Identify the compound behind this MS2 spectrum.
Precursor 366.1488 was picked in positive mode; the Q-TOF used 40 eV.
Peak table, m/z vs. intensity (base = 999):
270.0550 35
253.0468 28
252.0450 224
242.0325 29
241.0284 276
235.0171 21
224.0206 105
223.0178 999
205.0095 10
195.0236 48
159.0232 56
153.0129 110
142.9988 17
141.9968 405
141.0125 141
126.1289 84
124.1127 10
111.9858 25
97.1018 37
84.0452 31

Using [M+H]+, the arithmetic 366.1488 - 1.0073 gives 365.1415 Da for M.
Within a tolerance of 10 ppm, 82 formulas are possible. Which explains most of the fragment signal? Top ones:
C17H23N3O4S +1.6 ppm, 92%
C15H25FNO6P +3.2 ppm, 76%
C12H24ClN7O2S +4.0 ppm, 92%
C11H24N7O3PS +4.5 ppm, 93%
Tied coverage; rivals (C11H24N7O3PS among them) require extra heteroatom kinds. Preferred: C17H23N3O4S, +1.6 ppm, RDBE 8.
Product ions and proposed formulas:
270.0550 C10H12N3O4S+, loss of C7H12
252.0450 C10H10N3O3S+, loss of C7H14O
153.0129 C6H5N2OS+, loss of C11H19NO3
141.9968 C5H4NO2S+, loss of C12H20N2O2
141.0125 C5H5N2OS+, loss of C12H19NO3
126.1289 C8H16N+, loss of C9H8N2O4S
97.1018 C7H13+, loss of C10H11N3O4S
For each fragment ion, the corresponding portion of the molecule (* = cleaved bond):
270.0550 *N1CC(C(=O)NCc2nc(C(=O)O)cs2)CC1=O
252.0450 *C(=O)c1csc(CNC(=O)C2CC(=O)N(*)C2)n1
141.9968 *Cc1nc(C(=O)O)cs1
126.1289 *CN(*)C1CCCCCC1
Correct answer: O=C(O)c1csc(CNC(=O)C2CC(=O)N(C3CCCCCC3)C2)n1 with formula C17H23N3O4S
